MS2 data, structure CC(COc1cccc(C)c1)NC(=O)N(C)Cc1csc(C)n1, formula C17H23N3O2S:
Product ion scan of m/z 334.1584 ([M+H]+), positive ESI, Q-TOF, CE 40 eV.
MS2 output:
70.9954 : 0.085
112.0219 : 1.000 "C5H6NS+"
143.0642 : 0.146 "C6H11N2S+"
